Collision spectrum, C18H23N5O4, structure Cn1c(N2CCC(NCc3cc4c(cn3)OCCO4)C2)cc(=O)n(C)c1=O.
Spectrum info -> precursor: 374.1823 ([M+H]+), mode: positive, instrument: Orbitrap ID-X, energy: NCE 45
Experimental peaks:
95.060[3]
106.029[6]
150.055[100]
151.087[15]
167.082[3]
168.066[4]
180.077[7]
208.108[27]
